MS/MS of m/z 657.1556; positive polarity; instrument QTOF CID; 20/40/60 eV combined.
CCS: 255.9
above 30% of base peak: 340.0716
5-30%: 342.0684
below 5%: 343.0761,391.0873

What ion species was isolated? [2M+Na]+. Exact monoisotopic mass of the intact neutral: 317.0819. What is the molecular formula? C17H16ClNO3.
